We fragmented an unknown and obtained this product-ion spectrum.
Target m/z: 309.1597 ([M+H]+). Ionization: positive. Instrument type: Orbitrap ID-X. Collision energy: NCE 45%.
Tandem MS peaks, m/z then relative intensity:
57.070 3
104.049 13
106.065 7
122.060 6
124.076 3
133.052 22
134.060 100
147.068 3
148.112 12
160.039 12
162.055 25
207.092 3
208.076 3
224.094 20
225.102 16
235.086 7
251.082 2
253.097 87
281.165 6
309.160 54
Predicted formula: C19H20N2O2
Which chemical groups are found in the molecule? amide; benzene ring; pyridine; furan
Tentative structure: C(CCC)N(C(=O)c1cc2nc(C)ccc2o1)c1ccccc1
